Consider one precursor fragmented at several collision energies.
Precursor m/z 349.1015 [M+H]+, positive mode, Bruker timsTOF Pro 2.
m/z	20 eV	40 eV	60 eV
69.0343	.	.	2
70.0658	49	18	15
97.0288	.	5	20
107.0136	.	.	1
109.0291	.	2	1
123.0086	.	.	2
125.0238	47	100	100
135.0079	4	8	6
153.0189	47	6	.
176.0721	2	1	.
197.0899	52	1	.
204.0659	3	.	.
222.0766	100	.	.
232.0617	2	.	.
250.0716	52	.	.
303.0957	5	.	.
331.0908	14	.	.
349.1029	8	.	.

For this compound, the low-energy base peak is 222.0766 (C11H12NO4+) and the high-energy base peak is 125.0238 (C6H5O3+).
Major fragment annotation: 331.0908 C14H14F3N2O4+, 250.0716 C12H12NO5+, 222.0766 C11H12NO4+, 197.0899 C7H12F3N2O+, 125.0238 C6H5O3+, 97.0288 C5H5O2+, 70.0658 C4H8N+
So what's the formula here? C14H15F3N2O5
Which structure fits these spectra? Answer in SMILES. O=C(O)Cc1occc1C(=O)N1CCCC1C(=O)NCC(F)(F)F
